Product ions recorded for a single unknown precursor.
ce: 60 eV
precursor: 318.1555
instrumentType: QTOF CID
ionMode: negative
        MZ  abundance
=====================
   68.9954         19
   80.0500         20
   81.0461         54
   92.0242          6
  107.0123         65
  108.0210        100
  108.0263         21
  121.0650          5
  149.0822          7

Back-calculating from [M-H]-, 318.1555 + 1.0073 yields a neutral mass of 319.1628 Da.
Within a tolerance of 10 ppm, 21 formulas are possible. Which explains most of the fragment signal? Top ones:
C13H20F3N5O +2.4 ppm, 100%
C15H21N5O3 -5.2 ppm, 87%
C10H21N7O5 +7.4 ppm, 87%
C12H22FN5O4 -8.8 ppm, 94%
m/z 68.9954 cannot arise from C12H22FN5O4, but from C13H20F3N5O it is readily CF3-.
C13H20F3N5O explains the most fragment signal, so it is taken as the formula (+2.4 ppm, 5 rings plus double bonds).
Formulas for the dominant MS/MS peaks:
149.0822 C7H9N4-, loss of C6H10F3NO
108.0210 C4H2N3O-, loss of C9H17F3N2
107.0123 C4H2F3-, loss of C9H17N5O
92.0242 C4H2N3-, loss of C9H17F3N2O
81.0461 C4H5N2-, loss of C9H14F3N3O
80.0500 C5H6N-, loss of C8H13F3N4O
68.9954 CF3-, loss of C12H19N5O
ID: CCCn1cc(NC(=O)N2CCN(CC(F)(F)F)CC2)cn1  FORMULA: C13H20F3N5O
